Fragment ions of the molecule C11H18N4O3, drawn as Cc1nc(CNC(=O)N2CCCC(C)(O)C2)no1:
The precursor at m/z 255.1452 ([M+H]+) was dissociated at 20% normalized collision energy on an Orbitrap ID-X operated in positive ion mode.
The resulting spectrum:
* 98.0961	100
* 114.0658	2
* 116.1067	24
* 124.0753	27
* 140.0451	2
* 142.0859	32
* 237.1345	25
* 255.1452	7
